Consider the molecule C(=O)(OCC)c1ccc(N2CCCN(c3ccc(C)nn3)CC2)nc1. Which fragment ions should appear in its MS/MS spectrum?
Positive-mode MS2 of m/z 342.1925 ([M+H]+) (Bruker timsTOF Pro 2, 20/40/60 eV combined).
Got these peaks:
strong (>30%): 342.1931 150.1033 122.0719 296.1513
medium (5-30%): 151.0507 179.0822 176.1191 207.1138 148.0877 177.0667 95.0610
Collision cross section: 177.7
